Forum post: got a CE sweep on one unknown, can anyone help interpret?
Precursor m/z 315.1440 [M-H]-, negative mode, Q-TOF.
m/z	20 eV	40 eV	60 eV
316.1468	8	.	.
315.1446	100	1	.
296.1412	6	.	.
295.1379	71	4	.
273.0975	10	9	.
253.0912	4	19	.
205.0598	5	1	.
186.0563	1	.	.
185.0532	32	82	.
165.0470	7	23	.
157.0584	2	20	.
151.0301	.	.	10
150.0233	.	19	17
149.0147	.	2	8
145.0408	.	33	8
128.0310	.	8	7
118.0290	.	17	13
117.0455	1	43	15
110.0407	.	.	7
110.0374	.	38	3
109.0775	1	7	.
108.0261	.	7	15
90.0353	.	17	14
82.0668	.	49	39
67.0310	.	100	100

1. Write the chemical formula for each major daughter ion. 295.1379 C14H17F2N4O-, 253.0912 C11H11F2N4O-, 185.0532 C8H7F2N2O-, 165.0470 C8H6FN2O-, 157.0584 C7H7F2N2-, 118.0290 C7H4NO-, 117.0455 C7H5N2-, 110.0374 C4H4N3O-
2. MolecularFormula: C14H19F3N4O
3. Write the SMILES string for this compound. CC(C)n1nccc1C(=O)NCC12CNCC1(C(F)(F)F)C2
